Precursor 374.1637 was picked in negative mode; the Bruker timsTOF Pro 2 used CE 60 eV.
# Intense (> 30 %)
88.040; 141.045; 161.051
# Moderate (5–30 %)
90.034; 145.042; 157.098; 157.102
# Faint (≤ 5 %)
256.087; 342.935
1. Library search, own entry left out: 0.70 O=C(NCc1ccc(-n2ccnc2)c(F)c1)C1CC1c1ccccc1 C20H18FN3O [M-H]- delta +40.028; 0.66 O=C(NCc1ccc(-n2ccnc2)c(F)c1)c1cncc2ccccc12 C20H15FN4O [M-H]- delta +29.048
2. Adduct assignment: [M-H]-
3. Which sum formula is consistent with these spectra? C18H22FN5O3
4. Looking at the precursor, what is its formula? C18H21FN5O3-
5. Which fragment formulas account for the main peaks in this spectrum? 161.051 C9H6FN2-; 157.098 C7H13N2O2-; 141.045 C9H5N2-; 88.040 C3H6NO2-
6. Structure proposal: C(NC(=O)N1CCN(C(=O)COC)CC1)c1ccc(-n2ccnc2)c(F)c1
7. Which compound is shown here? N-{[3-fluoro-4-(1H-imidazol-1-yl)phenyl]methyl}-4-(2-methoxyacetyl)piperazine-1-carboxamide
